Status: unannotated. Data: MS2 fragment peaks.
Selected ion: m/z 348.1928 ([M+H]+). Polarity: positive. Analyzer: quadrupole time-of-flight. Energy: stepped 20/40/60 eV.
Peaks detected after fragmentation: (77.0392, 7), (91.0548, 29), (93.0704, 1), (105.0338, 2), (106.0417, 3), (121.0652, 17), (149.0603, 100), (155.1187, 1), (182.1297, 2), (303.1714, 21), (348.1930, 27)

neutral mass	347.1845
precursor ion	C18H26N3O4+
fragments	303.1714 C17H23N2O3+; 149.0603 C9H9O2+; 121.0652 C8H9O+; 91.0548 C7H7+; 77.0392 C6H5+
neutral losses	CH3NO (formamide (or NH3 + CO)) to 303.1714
diagnostic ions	77.0392 = phenyl
formula	C18H25N3O4
rdbe	8
groups	amide; methoxy; tertiary amine; benzene ring; piperazine
smiles	COc1cc(C(=O)N2CCN(C3(C(N)=O)CCOC3)CC2)ccc1C
